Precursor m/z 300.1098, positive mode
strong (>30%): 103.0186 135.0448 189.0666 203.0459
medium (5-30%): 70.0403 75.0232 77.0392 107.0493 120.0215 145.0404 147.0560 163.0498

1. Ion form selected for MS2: [M+H]+
2. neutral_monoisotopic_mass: 299.1018
3. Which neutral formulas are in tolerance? C7H19ClN7O2P (-0.4 ppm), C14H13N5O3 (+2.3 ppm), C13H17NO7 (+6.8 ppm); 34 CHNOPSFCl formulas within 10 ppm
4. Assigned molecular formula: C14H13N5O3
5. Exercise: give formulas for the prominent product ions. 203.0459 C10H7N2O3+, 189.0666 C10H9N2O2+, 135.0448 C8H7O2+
6. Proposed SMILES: COC(=O)c1ccc(-c2noc(CCn3cncn3)n2)cc1
7. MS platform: Bruker timsTOF Pro 2
8. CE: 40 eV
9. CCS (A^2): 179.6
